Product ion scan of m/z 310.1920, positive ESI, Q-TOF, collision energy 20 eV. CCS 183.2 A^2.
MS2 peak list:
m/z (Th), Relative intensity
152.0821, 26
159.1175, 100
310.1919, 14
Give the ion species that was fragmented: [M+H]+
What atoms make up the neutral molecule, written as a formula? C19H23N3O
Proposed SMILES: n1cncc(C(C)C(=O)NC(C)c2ccc3c(c2)CCCC3)c1
